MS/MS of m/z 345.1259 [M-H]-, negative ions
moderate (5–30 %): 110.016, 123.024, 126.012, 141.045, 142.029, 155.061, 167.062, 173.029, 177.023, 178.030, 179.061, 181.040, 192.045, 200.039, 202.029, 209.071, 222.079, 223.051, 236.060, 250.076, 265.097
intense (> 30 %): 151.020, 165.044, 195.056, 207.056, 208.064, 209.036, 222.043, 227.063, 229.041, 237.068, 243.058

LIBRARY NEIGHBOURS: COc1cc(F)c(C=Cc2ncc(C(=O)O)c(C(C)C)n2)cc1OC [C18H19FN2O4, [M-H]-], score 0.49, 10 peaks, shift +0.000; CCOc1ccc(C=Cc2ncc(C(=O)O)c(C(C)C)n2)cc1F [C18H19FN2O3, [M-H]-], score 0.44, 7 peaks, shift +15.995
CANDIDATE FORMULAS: C10H21ClF2N6O3 (0.0 ppm), C18H19FN2O4 (+0.8 ppm), C16H21F3N2OS (+1.5 ppm), C13H19F5N2O3 (+4.6 ppm), C8H21Cl2FN10 (+5.8 ppm); 79 CHNOPSFCl formulas within 10 ppm
FORMULA: C18H19FN2O4
GROUPS: carboxylic acid, methoxy, benzene ring, pyrimidine, aryl fluoride
SMILES: COc1cc(F)cc(OC)c1C=Cc1ncc(C(=O)O)c(C(C)C)n1
NAME: 2-[2-(4-fluoro-2,6-dimethoxyphenyl)ethenyl]-4-(propan-2-yl)pyrimidine-5-carboxylic acid
INSTRUMENT: Bruker timsTOF Pro 2
COLLISION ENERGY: 60 eV
CCS: 196.0
